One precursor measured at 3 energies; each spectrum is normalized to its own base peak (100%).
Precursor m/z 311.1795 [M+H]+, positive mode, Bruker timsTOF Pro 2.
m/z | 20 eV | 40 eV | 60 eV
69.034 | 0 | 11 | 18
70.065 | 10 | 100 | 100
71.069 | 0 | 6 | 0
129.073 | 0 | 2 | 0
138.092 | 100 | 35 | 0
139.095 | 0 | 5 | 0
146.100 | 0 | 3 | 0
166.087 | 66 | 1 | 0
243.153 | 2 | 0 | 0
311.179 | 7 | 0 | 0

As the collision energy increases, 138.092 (C8H12NO+) gives way to 70.065 (C4H8N+) as the dominant ion.
Fragments	166.087 C9H12NO2+, 138.092 C8H12NO+, 70.065 C4H8N+, 69.034 C4H5O+
Formula	C16H26N2O2S
Smiles	CCSC1CCCC1NC(=O)C1CCCN1C(=O)C1CC1
Name	1-cyclopropanecarbonyl-N-[2-(ethylsulfanyl)cyclopentyl]pyrrolidine-2-carboxamide
